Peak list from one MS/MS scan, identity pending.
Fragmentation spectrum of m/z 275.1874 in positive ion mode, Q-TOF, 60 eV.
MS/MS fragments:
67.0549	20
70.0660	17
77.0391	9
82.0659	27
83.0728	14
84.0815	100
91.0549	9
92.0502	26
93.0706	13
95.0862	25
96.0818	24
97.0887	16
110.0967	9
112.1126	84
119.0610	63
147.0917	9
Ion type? [M+H]+. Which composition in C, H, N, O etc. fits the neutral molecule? C15H22N4O. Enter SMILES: CC(N)C1CCCCN1C(=O)c1ccnc(C2CC2)n1.
